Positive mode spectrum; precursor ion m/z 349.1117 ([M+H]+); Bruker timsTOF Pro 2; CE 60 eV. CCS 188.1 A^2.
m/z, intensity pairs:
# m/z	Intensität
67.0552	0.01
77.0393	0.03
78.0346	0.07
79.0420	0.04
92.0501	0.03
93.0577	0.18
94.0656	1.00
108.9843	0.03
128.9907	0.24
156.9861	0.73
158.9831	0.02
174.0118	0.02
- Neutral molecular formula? C18H18ClFN2O2
- Give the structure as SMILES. O=C(c1ccc(F)cc1Cl)N1CCC(O)(Cc2ccncc2)CC1
